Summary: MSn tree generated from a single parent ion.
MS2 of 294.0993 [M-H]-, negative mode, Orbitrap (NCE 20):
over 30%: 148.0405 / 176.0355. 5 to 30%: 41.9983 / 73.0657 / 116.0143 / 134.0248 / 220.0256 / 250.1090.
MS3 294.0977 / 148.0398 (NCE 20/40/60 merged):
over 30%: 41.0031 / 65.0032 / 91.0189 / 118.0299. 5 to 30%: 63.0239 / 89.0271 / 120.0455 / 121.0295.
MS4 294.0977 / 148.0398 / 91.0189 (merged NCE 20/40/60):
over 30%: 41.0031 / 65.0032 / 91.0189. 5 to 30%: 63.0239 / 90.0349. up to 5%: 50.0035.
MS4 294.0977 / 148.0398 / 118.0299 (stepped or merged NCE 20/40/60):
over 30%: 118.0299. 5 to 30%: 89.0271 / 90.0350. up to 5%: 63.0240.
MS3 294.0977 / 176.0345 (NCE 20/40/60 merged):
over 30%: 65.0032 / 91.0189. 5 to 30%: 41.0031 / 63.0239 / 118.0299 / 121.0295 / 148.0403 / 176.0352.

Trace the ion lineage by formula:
C14H16NO6-, minus C6H10O4 gives C8H6NO2-, minus C2H3NO gives C6H3O-
C14H16NO6-, minus C6H10O4 gives C8H6NO2-, minus CH2O gives C7H4NO-
C14H16NO6-, minus C5H10O3 gives C9H6NO3-
Formula: C14H17NO6
Smiles: CC(C)(C)OC(=O)NC(C(=O)O)c1ccc2c(c1)OCO2
